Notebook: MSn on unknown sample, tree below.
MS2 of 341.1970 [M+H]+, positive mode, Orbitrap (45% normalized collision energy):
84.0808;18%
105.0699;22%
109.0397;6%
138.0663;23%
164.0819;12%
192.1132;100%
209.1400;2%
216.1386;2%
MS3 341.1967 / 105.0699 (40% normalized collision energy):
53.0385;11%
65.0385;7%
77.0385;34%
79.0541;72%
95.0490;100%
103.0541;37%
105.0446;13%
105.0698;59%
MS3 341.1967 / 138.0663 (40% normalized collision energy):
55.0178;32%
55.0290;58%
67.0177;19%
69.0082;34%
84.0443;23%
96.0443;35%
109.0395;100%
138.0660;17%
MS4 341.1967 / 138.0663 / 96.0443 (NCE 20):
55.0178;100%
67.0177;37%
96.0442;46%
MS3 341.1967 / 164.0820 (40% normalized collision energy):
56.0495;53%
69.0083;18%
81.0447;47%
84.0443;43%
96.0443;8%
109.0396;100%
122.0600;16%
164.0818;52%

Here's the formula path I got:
C19H25N4O2+, minus C11H16N4O2 gives C8H9+
C19H25N4O2+, minus C13H17NO gives C6H8N3O+, minus CH2N2 gives C5H6NO+
C19H25N4O2+, minus C11H15NO gives C8H10N3O+
Formula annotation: C19H24N4O2
Can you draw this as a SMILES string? Cc1ccc(CC(=O)NC2CCCN(c3nc(C)cc(=O)[nH]3)C2)cc1
